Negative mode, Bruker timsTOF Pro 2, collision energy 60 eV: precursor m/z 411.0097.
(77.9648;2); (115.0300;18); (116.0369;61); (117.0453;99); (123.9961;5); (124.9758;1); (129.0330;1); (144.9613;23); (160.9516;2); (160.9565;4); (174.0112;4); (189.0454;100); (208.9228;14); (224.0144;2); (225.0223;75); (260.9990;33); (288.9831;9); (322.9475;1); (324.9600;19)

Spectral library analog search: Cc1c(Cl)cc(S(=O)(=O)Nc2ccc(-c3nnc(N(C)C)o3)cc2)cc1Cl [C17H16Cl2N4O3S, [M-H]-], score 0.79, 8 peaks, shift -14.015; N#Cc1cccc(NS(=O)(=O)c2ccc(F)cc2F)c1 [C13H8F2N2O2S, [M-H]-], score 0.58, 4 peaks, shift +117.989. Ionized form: [M-H]-. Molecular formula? C16H14Cl2N4O3S. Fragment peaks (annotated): 208.9228 C6H3Cl2O2S-, 144.9613 C6H3Cl2-, 117.0453 C7H5N2-, 115.0300 C7H3N2-. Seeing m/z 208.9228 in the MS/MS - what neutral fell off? C10H10N4O. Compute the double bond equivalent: 11. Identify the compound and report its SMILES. c1cc(Cl)cc(Cl)c1S(=O)(=O)Nc1ccc(-c2nnc(N(C)C)o2)cc1.
